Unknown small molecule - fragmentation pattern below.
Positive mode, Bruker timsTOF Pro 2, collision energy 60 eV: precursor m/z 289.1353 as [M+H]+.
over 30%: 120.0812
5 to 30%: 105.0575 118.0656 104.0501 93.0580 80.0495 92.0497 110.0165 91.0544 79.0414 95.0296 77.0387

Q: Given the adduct [M+H]+, what is the neutral mass? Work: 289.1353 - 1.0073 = 288.1280 Da.
Formula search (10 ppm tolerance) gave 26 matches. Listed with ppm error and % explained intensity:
C9H17FN8S -0.2 ppm, 100%
C13H18F2N2O3 -1.8 ppm, 100%
C16H17FN2O2 +2.1 ppm, 100%
Coverage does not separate C16H17FN2O2 from C9H17FN8S; the formula is C16H17FN2O2 (+2.1 ppm, RDBE 9).
Working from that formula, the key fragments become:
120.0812 C8H10N+, loss of C8H8FNO2
118.0656 C8H8N+, loss of C8H10FNO2
110.0165 C6H3FO+, loss of C10H15N2O
105.0575 C7H7N+, loss of C9H11FNO2
92.0497 C6H6N+, loss of C10H12FNO2
91.0544 C7H7+, loss of C9H11FN2O2
80.0495 C5H6N+, loss of C11H12FNO2
The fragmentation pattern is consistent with COc1ccc(F)cc1C(=O)NCC(C)c1ccncc1, formula C16H17FN2O2.
